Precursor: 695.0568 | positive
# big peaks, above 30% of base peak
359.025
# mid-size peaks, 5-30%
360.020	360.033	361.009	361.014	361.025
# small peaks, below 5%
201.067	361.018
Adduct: [2M+Na]+
Formula: C13H12N4O3S2
Precursor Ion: C26H24N8NaO6S4+
Instrument: Bruker timsTOF Pro 2
Collision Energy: 40 eV
Ccs: 240.1
